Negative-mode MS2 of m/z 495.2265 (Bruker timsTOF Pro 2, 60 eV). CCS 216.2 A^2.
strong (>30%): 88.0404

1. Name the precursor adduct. [2M-H]-
2. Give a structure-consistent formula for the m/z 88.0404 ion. C3H6NO2-
3. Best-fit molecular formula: C13H16N2O3
4. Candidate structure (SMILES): O=C(O)CCNC(=O)NC1Cc2ccccc2C1
